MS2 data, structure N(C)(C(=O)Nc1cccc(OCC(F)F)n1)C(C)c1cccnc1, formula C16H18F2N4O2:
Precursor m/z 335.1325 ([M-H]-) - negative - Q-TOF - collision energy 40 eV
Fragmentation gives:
#1 {78.035, 16} C5H4N-
#2 {92.016, 8}
#3 {106.018, 8}
#4 {108.032, 2} C5H4N2O-
#5 {117.047, 3}
#6 {132.031, 4} C7H4N2O-
#7 {133.041, 100} C7H5N2O-
#8 {134.015, 3}
#9 {135.021, 7} C6H3N2O2-
#10 {153.045, 5}
#11 {159.018, 5} C8H3N2O2-
#12 {164.054, 3}
#13 {173.055, 10} C7H7F2N2O-
#14 {200.048, 4}
#15 {219.057, 2}
CCS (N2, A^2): 180.1
